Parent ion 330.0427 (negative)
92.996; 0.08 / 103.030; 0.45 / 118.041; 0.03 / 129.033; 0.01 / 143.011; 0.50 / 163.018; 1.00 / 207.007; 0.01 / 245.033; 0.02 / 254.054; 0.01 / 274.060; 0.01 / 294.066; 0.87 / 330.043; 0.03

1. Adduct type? [M+Cl]-
2. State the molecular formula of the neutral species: C14H9F4N3
3. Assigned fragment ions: 294.066 C14H8F4N3-, 163.018 C7H3F4-, 143.011 C7H2F3-, 103.030 C6H3N2-
4. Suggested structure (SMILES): N#Cc1ccc(NCc2cc(F)cc(C(F)(F)F)c2)cn1
5. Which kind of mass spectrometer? Orbitrap ID-X, MSn scans merged into one pseudo-MS2
6. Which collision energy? NCE 15/20/40/60 merged
